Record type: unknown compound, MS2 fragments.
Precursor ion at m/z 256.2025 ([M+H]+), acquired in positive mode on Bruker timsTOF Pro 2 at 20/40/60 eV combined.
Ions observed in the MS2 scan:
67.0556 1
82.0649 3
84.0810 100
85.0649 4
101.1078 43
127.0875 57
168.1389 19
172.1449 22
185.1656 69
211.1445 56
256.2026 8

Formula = C13H25N3O2
Smiles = CCNC(=O)NC1CCN(C(=O)CC(C)C)CC1
Name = 3-ethyl-1-[1-(3-methylbutanoyl)piperidin-4-yl]urea
